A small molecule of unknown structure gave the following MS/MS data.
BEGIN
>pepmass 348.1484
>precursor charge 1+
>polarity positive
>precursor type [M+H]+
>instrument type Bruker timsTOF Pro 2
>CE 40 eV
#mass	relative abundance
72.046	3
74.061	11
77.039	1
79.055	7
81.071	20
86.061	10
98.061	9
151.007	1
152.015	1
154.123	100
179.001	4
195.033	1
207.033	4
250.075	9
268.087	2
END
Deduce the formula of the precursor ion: C18H23ClN3O2+. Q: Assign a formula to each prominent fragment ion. 250.075 C12H13ClN3O+, 179.001 C8H4ClN2O+, 154.123 C9H16NO+, 98.061 C5H8NO+, 86.061 C4H8NO+, 81.071 C6H9+, 79.055 C6H7+, 74.061 C3H8NO+. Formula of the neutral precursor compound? C18H22ClN3O2. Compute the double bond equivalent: 9. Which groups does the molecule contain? amide; tertiary amine; nitrile; benzene ring; morpholine; aryl chloride. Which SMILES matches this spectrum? N#Cc1ccc(NC(=O)CCN2CCOCC23CCCC3)cc1Cl.
